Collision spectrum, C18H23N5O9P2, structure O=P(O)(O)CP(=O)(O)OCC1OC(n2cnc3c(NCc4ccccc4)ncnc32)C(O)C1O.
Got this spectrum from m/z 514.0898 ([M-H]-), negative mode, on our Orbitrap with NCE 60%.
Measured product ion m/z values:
Dominant, over 30%:
78.959 [O3P-], 156.946 [CH3O5P2-]
Intermediate, 5 to 30%:
133.039 [C5H3N5-], 224.094 [C12H10N5-]
Minor, up to 5%:
192.990 [C5H6O6P-]
